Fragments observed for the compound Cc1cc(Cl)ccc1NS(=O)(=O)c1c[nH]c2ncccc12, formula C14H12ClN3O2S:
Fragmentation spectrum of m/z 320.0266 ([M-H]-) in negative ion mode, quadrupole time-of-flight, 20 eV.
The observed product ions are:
{"peak_mz": [116.038, 117.046, 132.034, 180.000, 256.065, 320.027], "rel": [5, 90, 6, 45, 6, 100], "ion": ["C7H4N2-", "C7H5N2-", "", "", "", "C14H11ClN3O2S-"]}
CCS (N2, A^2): 165.0
